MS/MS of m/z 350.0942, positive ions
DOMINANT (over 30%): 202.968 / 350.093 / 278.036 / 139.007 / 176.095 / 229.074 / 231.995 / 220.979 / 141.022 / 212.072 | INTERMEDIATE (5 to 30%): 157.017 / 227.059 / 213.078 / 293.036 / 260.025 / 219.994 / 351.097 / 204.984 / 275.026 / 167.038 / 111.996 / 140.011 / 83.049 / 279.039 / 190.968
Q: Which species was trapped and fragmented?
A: [M+H]+
Q: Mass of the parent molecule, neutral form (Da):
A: 349.0863
Q: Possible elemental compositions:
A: C10H23NO8S2 (+1.2 ppm), C13H20ClN3O4S (+1.8 ppm), C17H14F3N3S (+2.5 ppm), C17H12ClN7 (+7.6 ppm); 103 CHNOPSFCl formulas within 10 ppm
Q: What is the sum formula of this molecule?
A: C13H20ClN3O4S
Q: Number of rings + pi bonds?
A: 5
Q: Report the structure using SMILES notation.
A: O=S(=O)(NCC1CCOC1)c1cnc(NCCCO)c(Cl)c1
Q: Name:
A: 5-chloro-6-[(3-hydroxypropyl)amino]-N-[(oxolan-3-yl)methyl]pyridine-3-sulfonamide
Q: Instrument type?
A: Bruker timsTOF Pro 2
Q: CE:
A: 40 eV
Q: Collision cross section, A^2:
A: 181.7
